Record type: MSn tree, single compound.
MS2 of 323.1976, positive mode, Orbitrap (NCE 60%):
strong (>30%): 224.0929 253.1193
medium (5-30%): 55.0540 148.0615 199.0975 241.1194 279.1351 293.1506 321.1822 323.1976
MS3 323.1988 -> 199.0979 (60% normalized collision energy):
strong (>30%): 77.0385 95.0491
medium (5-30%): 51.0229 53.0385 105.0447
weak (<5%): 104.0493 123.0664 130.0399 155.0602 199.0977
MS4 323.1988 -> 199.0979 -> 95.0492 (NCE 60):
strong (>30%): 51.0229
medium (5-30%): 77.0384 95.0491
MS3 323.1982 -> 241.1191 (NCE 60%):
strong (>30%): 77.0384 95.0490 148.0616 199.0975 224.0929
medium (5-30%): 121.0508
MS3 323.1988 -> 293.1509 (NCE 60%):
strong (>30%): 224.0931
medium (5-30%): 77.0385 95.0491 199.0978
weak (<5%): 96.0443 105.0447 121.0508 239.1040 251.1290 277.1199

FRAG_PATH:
C18H23N6+ -(C7H12N2)-> C11H11N4+
C18H23N6+ -(C6H10)-> C12H13N6+
C18H23N6+ -(C2H6)-> C16H17N6+
Precursor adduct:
[M+H]+
Formula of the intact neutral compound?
C18H22N6
Canonical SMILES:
CC1CCN(c2nc(Nc3ccccc3)c3cnn(C)c3n2)CC1
